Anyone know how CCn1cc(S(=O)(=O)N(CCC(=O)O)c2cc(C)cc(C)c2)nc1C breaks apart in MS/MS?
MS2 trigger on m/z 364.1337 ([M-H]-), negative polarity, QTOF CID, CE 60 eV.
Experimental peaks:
strong (>30%): 81.044 [C4H5N2-] 119.073 120.079 198.103 199.111 292.112 [C14H18N3O2S-]
medium (5-30%): 96.032 109.075 120.084 144.000 [C4H4N2O2S-] 173.039 262.067 [C12H12N3O2S-]
CCS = 207.8
